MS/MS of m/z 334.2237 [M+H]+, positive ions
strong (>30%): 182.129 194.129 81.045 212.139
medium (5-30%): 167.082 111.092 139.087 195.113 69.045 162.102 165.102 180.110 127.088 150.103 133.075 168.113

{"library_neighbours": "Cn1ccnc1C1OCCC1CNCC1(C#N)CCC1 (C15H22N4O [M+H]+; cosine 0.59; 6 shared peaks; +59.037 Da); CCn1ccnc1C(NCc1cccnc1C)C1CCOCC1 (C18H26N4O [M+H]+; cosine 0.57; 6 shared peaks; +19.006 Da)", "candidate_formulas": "C17H27N5O2 (-0.2 ppm), C17H35NOS2 (+1.3 ppm), C12H27F4N5O (+3.8 ppm), C16H31NO6 (+3.9 ppm); 10 CHNOPSFCl formulas within 10 ppm", "formula": "C17H27N5O2", "smiles": "COCCn1cc(C2OCCC2NCc2cncn2C(C)C)cn1", "instrument": "Bruker timsTOF Pro 2", "collision_energy": "40 eV", "ccs": "173.9"}
